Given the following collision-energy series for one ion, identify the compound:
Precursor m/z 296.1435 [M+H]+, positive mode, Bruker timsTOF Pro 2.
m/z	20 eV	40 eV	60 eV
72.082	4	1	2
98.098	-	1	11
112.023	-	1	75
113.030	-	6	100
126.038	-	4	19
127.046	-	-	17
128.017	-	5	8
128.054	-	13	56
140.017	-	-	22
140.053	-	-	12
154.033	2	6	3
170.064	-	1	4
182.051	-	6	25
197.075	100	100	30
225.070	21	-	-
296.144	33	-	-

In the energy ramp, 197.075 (C9H13N2OS+) starts as the base peak and 113.030 (C5H7NS+) ends as it.
Question: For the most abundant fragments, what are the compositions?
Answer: 225.070 C10H13N2O2S+; 197.075 C9H13N2OS+; 182.051 C8H10N2OS+; 140.017 C6H6NOS+; 128.054 C6H10NS+; 127.046 C6H9NS+; 126.038 C6H8NS+; 113.030 C5H7NS+
Question: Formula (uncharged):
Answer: C14H21N3O2S
Question: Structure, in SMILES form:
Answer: CC(NC(=O)c1cnc(C(C)C)s1)C(=O)N1CCCC1
